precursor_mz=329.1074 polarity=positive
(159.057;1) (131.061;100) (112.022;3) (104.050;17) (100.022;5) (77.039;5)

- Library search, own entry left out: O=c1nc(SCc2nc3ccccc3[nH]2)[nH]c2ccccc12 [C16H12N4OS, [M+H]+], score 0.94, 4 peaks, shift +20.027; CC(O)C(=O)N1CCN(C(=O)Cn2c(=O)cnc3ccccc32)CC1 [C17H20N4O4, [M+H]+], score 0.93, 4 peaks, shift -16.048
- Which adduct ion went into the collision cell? [M+H]+
- Which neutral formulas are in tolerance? C11H19F3N4S2 (-0.6 ppm), C13H17FN4O3S (-1.3 ppm), C16H16N4O2S (+2.2 ppm); 73 CHNOPSFCl formulas within 10 ppm
- Candidate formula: C16H16N4O2S
- What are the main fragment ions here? 131.061 C8H7N2+; 112.022 C5H6NS+; 100.022 C4H6NS+; 77.039 C6H5+
- Any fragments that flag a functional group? 77.039 = phenyl
- What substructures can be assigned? amide; benzene ring; thiazole
- Canonical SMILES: Cc1csc(CN(C)C(=O)Cn2c(=O)cnc3ccccc32)n1
- MS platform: Bruker timsTOF Pro 2
- CE: 60 eV
- Collision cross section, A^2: 170.8
